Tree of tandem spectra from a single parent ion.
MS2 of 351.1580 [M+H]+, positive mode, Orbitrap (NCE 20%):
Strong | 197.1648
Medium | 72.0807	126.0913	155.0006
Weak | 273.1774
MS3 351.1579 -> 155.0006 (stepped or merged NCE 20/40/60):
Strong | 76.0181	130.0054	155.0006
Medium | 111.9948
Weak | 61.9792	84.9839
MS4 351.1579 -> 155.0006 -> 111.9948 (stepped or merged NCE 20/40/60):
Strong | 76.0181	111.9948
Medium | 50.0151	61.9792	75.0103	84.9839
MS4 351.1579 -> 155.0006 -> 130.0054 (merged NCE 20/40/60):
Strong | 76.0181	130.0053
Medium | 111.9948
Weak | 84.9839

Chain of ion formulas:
C17H24ClN4O2+ -(C11H20N2O)-> C6H4ClN2O+ -(CHNO)-> C5H3ClN+
Q: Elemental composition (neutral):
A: C17H23ClN4O2
Q: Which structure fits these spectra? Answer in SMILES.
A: O=C(CC1CCN(C(=O)Nc2cc(Cl)ccn2)CC1)N1CCCC1
